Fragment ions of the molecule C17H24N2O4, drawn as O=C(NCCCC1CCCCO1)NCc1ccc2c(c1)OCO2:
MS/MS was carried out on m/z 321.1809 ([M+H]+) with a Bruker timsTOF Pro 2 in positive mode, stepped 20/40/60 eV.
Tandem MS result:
+++ [above 30% of base peak]: m/z 135.0446
++ [5-30%]: m/z 77.0391	127.1122
+ [below 5%]: m/z 79.0548	105.0339	144.1386	170.1181
Ion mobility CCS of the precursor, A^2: 177.3
